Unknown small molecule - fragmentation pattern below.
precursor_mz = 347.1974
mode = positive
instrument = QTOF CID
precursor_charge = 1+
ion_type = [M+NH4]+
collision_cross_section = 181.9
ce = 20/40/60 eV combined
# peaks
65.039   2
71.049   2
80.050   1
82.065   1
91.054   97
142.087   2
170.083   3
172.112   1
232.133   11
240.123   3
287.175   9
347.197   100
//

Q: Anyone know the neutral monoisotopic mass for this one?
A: 329.1652
Q: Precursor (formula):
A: C17H24FN6O+
Q: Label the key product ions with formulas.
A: 240.123 C13H14N5+; 91.054 C7H7+
Q: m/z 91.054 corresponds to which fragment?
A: C7H7+
Q: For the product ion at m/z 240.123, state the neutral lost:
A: C4H10FNO
Q: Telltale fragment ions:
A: 91.054 = benzyl/tropylium
Q: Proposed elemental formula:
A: C17H20FN5O
Q: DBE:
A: 10
Q: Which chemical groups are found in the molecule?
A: lactam, tertiary amine, benzene ring, aryl fluoride
Q: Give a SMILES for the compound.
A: O=C1NCCCC1N1CCn2c(Cc3ccccc3F)nnc2C1
